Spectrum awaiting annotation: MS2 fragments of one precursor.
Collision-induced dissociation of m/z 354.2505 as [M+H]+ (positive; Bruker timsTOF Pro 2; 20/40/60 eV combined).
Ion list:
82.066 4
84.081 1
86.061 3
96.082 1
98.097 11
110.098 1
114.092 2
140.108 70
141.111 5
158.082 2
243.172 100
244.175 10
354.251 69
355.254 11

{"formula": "C17H31N5O3", "smiles": "CCc1nnc(CN2CC(COCC(=O)N(C)C)OC(C)(C)C2)n1C"}
